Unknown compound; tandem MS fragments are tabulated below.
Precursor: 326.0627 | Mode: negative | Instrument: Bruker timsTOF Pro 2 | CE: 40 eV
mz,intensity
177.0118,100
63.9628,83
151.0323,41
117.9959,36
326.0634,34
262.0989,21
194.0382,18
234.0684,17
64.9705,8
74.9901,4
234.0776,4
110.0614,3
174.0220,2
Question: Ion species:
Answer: [M-H]-
Question: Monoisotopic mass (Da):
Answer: 327.0696
Question: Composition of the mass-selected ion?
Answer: C15H17ClNO3S-
Question: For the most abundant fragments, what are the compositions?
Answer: 177.0118 C10H6ClO-; 151.0323 C9H8Cl-; 63.9628 O2S-
Question: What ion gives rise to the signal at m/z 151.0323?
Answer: C9H8Cl-
Question: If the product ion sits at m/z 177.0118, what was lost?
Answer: C5H11NO2S
Question: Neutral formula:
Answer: C15H18ClNO3S
Question: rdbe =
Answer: 7
Question: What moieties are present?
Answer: amide, benzene ring, aryl chloride
Question: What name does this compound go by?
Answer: 2-(4-chlorophenyl)-N-(1,1-dioxo-1lambda6-thian-4-yl)cyclopropane-1-carboxamide
Question: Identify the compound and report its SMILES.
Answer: O=C(NC1CCS(=O)(=O)CC1)C1CC1c1ccc(Cl)cc1
